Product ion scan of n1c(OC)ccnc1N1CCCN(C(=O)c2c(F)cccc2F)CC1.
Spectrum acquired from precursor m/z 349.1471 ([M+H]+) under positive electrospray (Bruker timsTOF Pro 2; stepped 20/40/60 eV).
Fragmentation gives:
109.0402 3 C5H5N2O+
113.0201 8 C6H3F2+
138.0666 4 C6H8N3O+
141.0156 100 C7H3F2O+
152.0822 3 C7H10N3O+
166.0979 5 C8H12N3O+
198.0730 7 C10H10F2NO+
349.1489 80 C17H19F2N4O2+
